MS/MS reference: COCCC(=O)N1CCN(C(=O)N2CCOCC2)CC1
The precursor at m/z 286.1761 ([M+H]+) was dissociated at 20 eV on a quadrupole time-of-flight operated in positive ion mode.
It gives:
200.1401   100 C9H18N3O2+ / 114.0554   52 C5H8NO2+ / 199.1084   48 C9H15N2O3+ / 113.0716   44 C5H9N2O+ / 286.1766   44 C13H24N3O4+ / 254.1507   21 C12H20N3O3+ / 167.0822   15 C8H11N2O2+
